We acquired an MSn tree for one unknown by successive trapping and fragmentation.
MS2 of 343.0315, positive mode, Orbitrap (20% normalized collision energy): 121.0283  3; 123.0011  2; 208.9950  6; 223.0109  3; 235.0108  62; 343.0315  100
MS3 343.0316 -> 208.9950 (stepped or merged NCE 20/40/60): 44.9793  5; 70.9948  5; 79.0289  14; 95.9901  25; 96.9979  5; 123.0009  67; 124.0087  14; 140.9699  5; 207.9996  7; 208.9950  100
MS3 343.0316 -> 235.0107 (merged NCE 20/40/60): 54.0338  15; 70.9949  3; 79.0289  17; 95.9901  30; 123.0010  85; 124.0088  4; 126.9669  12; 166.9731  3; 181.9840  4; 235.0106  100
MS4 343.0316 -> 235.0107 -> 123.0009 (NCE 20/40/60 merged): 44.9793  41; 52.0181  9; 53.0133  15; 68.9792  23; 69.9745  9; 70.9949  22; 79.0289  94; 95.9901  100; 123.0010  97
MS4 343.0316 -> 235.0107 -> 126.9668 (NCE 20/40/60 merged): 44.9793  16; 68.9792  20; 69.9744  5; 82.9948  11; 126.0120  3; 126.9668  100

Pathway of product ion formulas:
C15H11N4O2S2+ -(C8H6O2)-> C7H5N4S2+
C15H11N4O2S2+ -(C6H4O2)-> C9H7N4S2+
Question: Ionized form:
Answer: [M+H]+
Question: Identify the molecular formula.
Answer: C15H10N4O2S2
Question: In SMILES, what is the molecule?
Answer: c1ccc2c(c1)OC(c1nnc3sc(-c4cccs4)nn13)CO2
